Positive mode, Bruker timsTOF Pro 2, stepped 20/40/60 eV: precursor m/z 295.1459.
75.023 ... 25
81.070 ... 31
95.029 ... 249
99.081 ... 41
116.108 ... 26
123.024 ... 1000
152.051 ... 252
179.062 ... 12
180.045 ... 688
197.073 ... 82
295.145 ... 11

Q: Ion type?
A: [M+H]+
Q: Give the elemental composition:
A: C15H19FN2O3
Q: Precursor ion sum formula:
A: C15H20FN2O3+
Q: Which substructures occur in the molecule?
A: amide, benzene ring, aryl fluoride
Q: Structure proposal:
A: CC1(NC(=O)CNC(=O)c2cccc(F)c2)CCOCC1
